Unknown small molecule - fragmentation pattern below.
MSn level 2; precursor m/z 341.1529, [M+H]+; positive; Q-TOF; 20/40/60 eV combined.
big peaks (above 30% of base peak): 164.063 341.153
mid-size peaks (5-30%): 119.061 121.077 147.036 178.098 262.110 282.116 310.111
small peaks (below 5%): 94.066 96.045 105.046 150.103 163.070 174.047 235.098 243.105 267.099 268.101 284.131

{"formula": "C17H17FN6O", "smiles": "CN1C(=O)CC(Nc2ncnc3cccc(F)c23)C1c1ccnn1C"}
